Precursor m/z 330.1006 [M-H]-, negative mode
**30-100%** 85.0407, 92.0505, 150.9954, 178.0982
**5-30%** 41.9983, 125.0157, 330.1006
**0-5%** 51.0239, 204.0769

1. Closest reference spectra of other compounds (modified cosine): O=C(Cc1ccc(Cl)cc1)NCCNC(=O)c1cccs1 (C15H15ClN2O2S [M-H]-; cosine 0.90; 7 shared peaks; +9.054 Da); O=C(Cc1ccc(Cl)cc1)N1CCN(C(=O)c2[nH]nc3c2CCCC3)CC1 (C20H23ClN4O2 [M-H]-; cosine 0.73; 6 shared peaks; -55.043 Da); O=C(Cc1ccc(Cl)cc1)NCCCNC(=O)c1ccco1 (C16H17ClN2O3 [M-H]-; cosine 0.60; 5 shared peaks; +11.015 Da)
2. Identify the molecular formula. C17H18ClN3O2
3. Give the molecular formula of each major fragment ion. 204.0769 C10H10N3O2-, 178.0982 C9H12N3O-, 150.9954 C8H4ClO-, 125.0157 C7H6Cl-, 92.0505 C6H6N-, 85.0407 C3H5N2O-, 41.9983 CNO-
4. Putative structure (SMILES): C(C(=O)NCCNC(=O)c1ccc(C)nc1)c1ccc(Cl)cc1
5. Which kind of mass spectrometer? Orbitrap ID-X, MSn scans merged into one pseudo-MS2
6. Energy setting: stepped or merged NCE 20/30/40/60
